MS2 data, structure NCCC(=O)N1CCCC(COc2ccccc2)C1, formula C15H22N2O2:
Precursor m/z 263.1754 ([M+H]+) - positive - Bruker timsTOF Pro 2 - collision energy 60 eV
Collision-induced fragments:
strong (>30%): 77.0391 [C6H5+] 79.0547 [C6H7+] 107.0496 [C7H7O+]
medium (5-30%): 70.0658 [C4H8N+] 81.0704 [C6H9+] 82.0657 [C5H8N+] 84.0815 [C5H10N+] 91.0549 [C7H7+] 96.0814 [C6H10N+] 98.0970 [C6H12N+] 105.0703 [C8H9+]
weak (<5%): 103.0544 [C8H7+]
CCS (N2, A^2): 159.5
